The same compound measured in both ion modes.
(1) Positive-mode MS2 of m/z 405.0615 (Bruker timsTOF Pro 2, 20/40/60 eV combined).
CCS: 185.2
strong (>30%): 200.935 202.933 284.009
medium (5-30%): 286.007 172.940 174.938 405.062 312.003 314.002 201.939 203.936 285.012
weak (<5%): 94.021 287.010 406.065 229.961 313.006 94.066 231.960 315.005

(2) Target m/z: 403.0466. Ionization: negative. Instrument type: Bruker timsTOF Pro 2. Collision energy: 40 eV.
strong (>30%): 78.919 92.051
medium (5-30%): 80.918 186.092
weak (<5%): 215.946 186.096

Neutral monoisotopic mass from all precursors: 404.0542 from 405.0615 as [M+H]+; 404.0539 from 403.0466 as [M-H]-.
Determine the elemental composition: C19H18BrFN2O2
Which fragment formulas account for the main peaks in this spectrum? from the [M+H]+ precursor, 312.003 C13H12BrFNO2+; 284.009 C12H12BrFNO+; 200.935 C7H3BrFO+; 172.940 C6H3BrF+; 94.021 C6H3F+
In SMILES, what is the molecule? O=C(Nc1ccccc1)C1CCN(C(=O)c2cc(F)ccc2Br)CC1
